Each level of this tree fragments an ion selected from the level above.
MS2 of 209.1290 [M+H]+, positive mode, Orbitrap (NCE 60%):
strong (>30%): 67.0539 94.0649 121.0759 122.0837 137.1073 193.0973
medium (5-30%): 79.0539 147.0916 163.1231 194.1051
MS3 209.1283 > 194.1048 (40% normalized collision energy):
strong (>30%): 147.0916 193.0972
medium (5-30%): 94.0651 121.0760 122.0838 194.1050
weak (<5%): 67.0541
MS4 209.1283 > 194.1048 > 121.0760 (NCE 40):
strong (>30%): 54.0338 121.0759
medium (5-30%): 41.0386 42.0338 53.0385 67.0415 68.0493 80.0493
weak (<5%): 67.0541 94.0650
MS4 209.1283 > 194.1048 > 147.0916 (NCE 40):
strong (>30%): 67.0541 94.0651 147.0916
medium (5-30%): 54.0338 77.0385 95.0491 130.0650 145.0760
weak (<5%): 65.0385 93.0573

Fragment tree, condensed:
C11H17N2O2+ -(CH3)-> C10H14N2O2+ -(C3H5O2)-> C7H9N2+
C11H17N2O2+ -(CH3)-> C10H14N2O2+ -(CH3O2)-> C9H11N2+
formula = C11H16N2O2
smiles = CC(C)c1nc2c([nH]1)CC(C(=O)O)CC2
